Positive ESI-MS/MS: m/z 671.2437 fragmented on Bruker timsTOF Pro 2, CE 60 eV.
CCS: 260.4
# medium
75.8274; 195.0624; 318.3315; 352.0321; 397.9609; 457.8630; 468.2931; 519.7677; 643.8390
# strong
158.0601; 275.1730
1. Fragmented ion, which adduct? [2M+Na]+
2. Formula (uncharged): C19H17FN2O2
3. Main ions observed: 158.0601 C10H8NO+
4. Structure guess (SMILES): c1(F)cccc(CCNC(=O)CN2C(=C)c3ccccc3C2=O)c1
5. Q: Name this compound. N-[2-(3-fluorophenyl)ethyl]-2-(1-methylidene-3-oxo-2,3-dihydro-1H-isoindol-2-yl)acetamide
